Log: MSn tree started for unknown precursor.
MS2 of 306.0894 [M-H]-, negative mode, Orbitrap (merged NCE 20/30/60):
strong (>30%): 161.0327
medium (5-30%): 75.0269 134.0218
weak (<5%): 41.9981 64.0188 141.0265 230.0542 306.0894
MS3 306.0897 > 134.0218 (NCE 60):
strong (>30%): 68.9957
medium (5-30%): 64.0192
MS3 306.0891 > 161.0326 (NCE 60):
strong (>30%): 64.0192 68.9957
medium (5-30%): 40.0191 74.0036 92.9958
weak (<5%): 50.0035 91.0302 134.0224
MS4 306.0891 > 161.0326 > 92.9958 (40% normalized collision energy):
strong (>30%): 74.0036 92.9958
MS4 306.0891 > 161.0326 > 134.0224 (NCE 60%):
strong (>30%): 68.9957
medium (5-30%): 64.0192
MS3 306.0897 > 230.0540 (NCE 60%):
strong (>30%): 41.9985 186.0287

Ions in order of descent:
C12H15F3N3OS- -(C6H11NOS)-> C6H4F3N2- -(CHN)-> C5H3F3N-
Which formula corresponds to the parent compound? C12H16F3N3OS. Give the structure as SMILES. CC(C)SCCNC(=O)Nc1cc(C(F)(F)F)ccn1.
